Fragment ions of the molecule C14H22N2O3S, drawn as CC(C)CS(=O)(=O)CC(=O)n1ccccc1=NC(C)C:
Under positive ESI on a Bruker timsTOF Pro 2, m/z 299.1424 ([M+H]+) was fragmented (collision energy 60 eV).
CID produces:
67.042,20 / 78.034,90 C5H4N+ / 80.049,3 / 94.053,82 C5H6N2+ / 95.061,100 C5H7N2+ /
107.061,32 C6H7N2+ / 121.040,11 C6H5N2O+ / 135.055,18 C7H7N2O+ / 135.092,11 C8H11N2+
Collision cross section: 167.4
